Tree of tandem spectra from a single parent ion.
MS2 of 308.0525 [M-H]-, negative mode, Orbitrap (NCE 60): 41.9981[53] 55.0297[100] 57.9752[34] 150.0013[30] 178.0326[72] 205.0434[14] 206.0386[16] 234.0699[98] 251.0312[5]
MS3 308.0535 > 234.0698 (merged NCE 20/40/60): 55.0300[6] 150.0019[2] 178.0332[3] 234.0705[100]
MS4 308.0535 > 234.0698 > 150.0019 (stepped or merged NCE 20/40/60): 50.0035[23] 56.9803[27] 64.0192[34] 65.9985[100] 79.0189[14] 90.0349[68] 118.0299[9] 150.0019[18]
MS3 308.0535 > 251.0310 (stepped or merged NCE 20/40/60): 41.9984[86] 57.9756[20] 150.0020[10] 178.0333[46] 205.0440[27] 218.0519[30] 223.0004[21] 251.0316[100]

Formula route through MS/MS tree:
C13H14N3O2S2- -(C2H3NO)-> C11H11N2OS2-
What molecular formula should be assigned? C13H15N3O2S2
Inferred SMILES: CNC(=O)CSc1nc2sc3c(c2c(=O)[nH]1)CCCC3
